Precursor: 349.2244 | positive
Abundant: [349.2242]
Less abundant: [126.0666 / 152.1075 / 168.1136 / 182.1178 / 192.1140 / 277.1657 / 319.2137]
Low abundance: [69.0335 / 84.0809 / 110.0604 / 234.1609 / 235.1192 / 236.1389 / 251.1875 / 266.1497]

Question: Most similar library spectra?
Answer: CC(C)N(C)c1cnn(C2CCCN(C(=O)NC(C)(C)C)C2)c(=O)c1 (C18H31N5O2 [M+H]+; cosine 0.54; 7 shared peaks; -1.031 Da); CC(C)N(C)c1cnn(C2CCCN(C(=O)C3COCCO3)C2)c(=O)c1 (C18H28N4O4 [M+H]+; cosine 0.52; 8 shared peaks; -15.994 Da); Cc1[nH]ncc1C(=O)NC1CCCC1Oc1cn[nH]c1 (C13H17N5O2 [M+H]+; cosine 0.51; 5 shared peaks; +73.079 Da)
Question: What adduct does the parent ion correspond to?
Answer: [M+H]+
Question: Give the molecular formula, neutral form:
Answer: C18H28N4O3
Question: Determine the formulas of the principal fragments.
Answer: 319.2137 C17H27N4O2+; 182.1178 C10H16NO2+; 168.1136 C8H14N3O+; 152.1075 C9H14NO+; 126.0666 C5H8N3O+
Question: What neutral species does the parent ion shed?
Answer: CH2O (formaldehyde) to 319.2137
Question: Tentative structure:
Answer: CC(C)N(C)c1cnn(C2CCCN(C(=O)C3(C)COC3)C2)c(=O)c1
Question: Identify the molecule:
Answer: 5-[methyl(propan-2-yl)amino]-2-[1-(3-methyloxetane-3-carbonyl)piperidin-3-yl]-2,3-dihydropyridazin-3-one
Question: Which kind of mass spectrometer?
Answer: Bruker timsTOF Pro 2
Question: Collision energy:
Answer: 20/40/60 eV combined
Question: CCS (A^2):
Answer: 185.1
